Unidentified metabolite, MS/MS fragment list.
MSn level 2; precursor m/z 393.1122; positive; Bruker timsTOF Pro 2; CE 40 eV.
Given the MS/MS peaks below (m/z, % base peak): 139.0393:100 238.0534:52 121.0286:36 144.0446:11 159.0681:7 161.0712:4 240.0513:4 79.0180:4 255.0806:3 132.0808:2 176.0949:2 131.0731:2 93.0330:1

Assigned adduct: [M+H]+. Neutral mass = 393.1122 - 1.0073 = 392.1049 Da.
formula_candidates=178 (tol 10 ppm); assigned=C18H20N2O6S; error=+1.8 ppm; rdbe=10
Assigned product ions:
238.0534 C11H12NO3S+, loss of C7H9NO3
159.0681 C10H9NO+, loss of C8H12NO5S
144.0446 C9H6NO+, loss of C9H15NO5S
139.0393 C7H7O3+, loss of C11H14N2O3S
121.0286 C7H5O2+, loss of C11H16N2O4S
Interpreted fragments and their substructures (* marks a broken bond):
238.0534 *C(=O)c1ccc2c(c1)CC(C)N2S(C)(=O)=O
159.0681 *C(=O)c1ccc2c(c1)CC(C)N2*
139.0393 *Cc1cc(C(=O)O)c(C)o1
121.0286 *Cc1cc(C(*)=O)c(C)o1
The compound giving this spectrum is 5-{[(1-methanesulfonyl-2-methyl-2,3-dihydro-1H-indol-5-yl)formamido]methyl}-2-methylfuran-3-carboxylic acid, C18H20N2O6S, SMILES O=S(C)(=O)N1c2ccc(C(=O)NCc3cc(C(=O)O)c(C)o3)cc2CC1C.
